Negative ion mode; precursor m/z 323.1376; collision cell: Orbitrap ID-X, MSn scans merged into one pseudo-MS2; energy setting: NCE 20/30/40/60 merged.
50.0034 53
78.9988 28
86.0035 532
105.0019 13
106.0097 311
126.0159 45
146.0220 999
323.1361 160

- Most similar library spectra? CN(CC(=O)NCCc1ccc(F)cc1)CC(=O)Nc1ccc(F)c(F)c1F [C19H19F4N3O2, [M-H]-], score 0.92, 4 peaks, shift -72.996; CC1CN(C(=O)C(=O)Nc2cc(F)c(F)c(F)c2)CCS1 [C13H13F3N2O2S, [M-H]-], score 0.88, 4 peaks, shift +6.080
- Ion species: [M-H]-
- What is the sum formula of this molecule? C17H19F3N2O
- Structure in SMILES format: O=C(Nc1ccc(F)c(F)c1F)NC12CC3CC(CC(C3)C1)C2
